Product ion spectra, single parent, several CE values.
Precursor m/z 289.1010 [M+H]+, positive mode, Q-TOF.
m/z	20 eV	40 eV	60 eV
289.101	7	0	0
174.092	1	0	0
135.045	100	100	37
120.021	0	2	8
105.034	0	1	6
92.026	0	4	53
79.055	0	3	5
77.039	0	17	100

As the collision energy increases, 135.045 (C8H7O2+) gives way to 77.039 (C6H5+) as the dominant ion.
1. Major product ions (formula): 135.045 C8H7O2+, 92.026 C6H4O+, 77.039 C6H5+
2. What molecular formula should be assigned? C15H16N2O2S
3. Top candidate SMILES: COc1ccccc1C(=O)N(c1nc(C)cs1)C1CC1
